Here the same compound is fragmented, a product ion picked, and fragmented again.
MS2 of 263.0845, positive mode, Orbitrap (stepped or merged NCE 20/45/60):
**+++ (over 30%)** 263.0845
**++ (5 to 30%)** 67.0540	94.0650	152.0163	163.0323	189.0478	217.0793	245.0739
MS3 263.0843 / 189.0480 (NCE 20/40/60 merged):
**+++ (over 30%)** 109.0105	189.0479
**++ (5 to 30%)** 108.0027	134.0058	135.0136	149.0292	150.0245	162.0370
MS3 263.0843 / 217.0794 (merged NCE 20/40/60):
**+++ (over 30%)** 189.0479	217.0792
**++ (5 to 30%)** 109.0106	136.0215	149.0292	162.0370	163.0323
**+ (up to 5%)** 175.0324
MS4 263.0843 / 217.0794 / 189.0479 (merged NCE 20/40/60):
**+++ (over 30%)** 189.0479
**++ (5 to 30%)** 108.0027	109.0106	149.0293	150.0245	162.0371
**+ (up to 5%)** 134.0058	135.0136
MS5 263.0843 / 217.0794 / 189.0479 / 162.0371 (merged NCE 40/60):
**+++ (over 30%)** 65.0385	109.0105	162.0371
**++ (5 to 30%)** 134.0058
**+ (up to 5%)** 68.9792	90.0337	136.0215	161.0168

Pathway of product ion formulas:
C13H15N2O2S+, minus C3H6O2 gives C10H9N2S+
C13H15N2O2S+, minus CH2O2 gives C12H13N2S+, minus C2H4 gives C10H9N2S+, minus CHN gives C9H8NS+
Ion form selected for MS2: [M+H]+
Predicted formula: C13H14N2O2S
Q: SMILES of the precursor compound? O=C(O)C1CCCN(c2nc3ccccc3s2)C1
